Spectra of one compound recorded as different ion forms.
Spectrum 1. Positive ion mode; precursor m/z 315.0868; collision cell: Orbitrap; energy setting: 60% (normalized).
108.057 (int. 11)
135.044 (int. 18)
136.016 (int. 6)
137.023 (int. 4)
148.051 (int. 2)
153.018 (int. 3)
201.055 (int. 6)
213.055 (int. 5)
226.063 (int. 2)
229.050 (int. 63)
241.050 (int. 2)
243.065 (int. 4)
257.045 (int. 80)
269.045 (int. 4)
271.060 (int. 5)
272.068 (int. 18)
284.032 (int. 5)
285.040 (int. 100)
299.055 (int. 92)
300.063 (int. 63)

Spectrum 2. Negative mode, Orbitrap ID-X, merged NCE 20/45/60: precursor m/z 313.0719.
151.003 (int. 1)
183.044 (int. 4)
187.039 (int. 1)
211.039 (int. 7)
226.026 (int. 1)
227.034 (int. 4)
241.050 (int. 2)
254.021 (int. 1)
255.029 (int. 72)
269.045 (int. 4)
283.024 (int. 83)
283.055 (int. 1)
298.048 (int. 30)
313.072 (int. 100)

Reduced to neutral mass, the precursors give 314.0795 from 315.0868 as [M+H]+, 314.0792 from 313.0719 as [M-H]-.
1. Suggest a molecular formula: C17H14O6
2. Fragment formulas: from the [M+H]+ precursor, 300.063 C16H12O6+; 299.055 C16H11O6+; 285.040 C15H9O6+; 272.068 C15H12O5+; 257.045 C14H9O5+
3. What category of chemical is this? Phenylpropanoids and polyketides > Flavonoids
4. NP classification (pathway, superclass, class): Shikimates and Phenylpropanoids; Flavonoids; Flavonols
5. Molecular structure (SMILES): COc1ccc(-c2oc3cc(O)cc(O)c3c(=O)c2OC)cc1
6. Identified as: Ermanin
